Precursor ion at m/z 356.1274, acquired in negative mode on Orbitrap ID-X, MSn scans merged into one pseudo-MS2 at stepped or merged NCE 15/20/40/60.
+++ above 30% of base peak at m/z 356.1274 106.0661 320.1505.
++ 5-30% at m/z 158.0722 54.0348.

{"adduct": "[M+Cl]-", "formula": "C18H19N5O", "neutral_losses": "ClH (hydrogen chloride) to 320.1505", "smiles": "Cc1ccccc1NC(=O)NCc1cc(-c2ccncc2)nn1C"}
